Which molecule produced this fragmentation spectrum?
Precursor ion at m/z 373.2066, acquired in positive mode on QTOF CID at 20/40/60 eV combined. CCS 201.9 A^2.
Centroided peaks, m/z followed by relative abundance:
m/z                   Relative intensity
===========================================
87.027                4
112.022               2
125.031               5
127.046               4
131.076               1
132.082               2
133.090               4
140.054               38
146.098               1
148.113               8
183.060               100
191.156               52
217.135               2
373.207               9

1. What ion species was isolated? [M+H]+
2. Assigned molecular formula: C20H28N4OS
3. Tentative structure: CCc1cnc(CCNC(=O)N2CCN(c3cccc(C)c3C)CC2)s1
4. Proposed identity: 4-(2,3-dimethylphenyl)-N-[2-(5-ethyl-1,3-thiazol-2-yl)ethyl]piperazine-1-carboxamide
